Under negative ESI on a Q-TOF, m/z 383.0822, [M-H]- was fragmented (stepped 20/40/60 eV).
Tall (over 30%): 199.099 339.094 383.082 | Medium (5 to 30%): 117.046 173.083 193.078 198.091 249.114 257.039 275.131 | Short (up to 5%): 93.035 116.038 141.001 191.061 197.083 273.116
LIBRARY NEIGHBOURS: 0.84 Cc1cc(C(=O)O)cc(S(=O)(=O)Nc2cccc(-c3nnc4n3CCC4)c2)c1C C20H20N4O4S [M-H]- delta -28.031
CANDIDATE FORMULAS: C18H16N4O4S (+0.7 ppm), C26H12N2O2 (-1.0 ppm), C11H24F3N2O3PS2 (-6.1 ppm); 179 CHNOPSFCl formulas within 10 ppm
FORMULA: C18H16N4O4S
FRAGMENTS: 339.094 C17H15N4O2S-; 199.099 C11H11N4-; 197.083 C11H9N4-; 173.083 C9H9N4-
RDBE: 13
SMILES: O=C(O)c1cccc(S(=O)(=O)Nc2cccc(-c3nnc4n3CCC4)c2)c1
NAME: 3-[(3-{5H,6H,7H-pyrrolo[2,1-c][1,2,4]triazol-3-yl}phenyl)sulfamoyl]benzoic acid
